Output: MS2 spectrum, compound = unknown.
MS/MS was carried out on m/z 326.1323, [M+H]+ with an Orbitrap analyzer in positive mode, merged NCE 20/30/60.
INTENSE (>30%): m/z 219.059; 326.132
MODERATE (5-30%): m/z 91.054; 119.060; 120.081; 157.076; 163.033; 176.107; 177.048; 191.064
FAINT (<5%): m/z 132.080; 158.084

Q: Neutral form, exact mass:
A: 325.1249
Q: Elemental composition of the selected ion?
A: C18H20N3OS+
Q: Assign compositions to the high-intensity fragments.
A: 219.059 C11H11N2OS+, 191.064 C10H11N2S+, 177.048 C9H9N2S+, 163.033 C8H7N2S+, 119.060 C7H7N2+
Q: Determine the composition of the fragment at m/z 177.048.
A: C9H9N2S+
Q: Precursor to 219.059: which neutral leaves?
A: C7H9N
Q: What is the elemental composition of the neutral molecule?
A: C18H19N3OS
Q: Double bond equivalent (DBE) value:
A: 11
Q: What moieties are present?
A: amide, thioether, benzene ring, imidazole
Q: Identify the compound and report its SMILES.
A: CCn1c(SCC(=O)Nc2ccc(C)cc2)nc2ccccc21
